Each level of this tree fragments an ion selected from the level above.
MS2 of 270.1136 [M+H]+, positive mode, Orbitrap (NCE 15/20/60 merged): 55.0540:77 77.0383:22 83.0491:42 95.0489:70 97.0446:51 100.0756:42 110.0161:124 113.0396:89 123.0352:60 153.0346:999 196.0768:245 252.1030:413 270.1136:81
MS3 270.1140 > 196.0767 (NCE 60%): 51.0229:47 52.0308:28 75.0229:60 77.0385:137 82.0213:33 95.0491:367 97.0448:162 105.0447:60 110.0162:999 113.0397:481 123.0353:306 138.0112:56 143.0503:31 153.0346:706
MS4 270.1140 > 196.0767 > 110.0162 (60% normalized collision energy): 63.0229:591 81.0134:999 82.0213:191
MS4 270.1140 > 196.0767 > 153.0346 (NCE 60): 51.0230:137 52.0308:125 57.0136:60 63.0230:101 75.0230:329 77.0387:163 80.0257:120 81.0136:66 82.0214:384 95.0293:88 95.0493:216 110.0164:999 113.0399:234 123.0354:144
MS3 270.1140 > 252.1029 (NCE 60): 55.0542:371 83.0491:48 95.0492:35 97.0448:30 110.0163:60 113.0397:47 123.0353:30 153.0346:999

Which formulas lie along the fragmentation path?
C13H17FNO4+ -(C3H6O2)-> C10H11FNO2+ -(C4H8NO)-> C6H3FO+
C13H17FNO4+ -(C3H6O2)-> C10H11FNO2+ -(C2H5N)-> C8H6FO2+
C13H17FNO4+ -(H2O)-> C13H15FNO3+
formula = C13H16FNO4
smiles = COc1ccc(C(=O)NC(C)C(C)C(=O)O)c(F)c1
